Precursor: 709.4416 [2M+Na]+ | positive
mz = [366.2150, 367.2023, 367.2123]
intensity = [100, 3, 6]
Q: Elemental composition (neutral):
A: C20H29N3O2
Q: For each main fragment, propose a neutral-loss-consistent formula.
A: 366.2150 C20H29N3NaO2+
Q: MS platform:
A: Bruker timsTOF Pro 2
Q: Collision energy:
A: 40 eV
Q: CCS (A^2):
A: 269.1
